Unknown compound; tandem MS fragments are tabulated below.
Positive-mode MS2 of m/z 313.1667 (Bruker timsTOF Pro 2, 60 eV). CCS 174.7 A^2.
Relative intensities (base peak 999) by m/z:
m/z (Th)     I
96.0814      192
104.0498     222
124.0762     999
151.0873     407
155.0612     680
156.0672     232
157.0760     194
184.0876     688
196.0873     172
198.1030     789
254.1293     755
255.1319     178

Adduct [M+H]+ -> M = 313.1667 - 1.0073 = 312.1594 Da
Considering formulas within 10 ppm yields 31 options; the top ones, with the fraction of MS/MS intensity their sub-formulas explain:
C8H22FN8O2P +2.2 ppm, 81%
C17H20N4O2 +2.6 ppm, 93%
C15H25N2O3P -2.7 ppm, 63%
C10H17FN10O +7.5 ppm, 84%
Preferred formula C17H20N4O2 -- +2.6 ppm, RDBE 10, strongest fragment support.
Subformula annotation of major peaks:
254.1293 C15H16N3O+, loss of C2H5NO
198.1030 C12H12N3+, loss of C5H9NO2
184.0876 C11H10N3+, loss of C6H11NO2
155.0612 C10H7N2+, loss of C7H14N2O2
124.0762 C7H10NO+, loss of C10H11N3O
Formula C17H20N4O2 - structure NC(=O)CC1(O)CCCN(c2ccnc(-c3ccccc3)n2)C1.
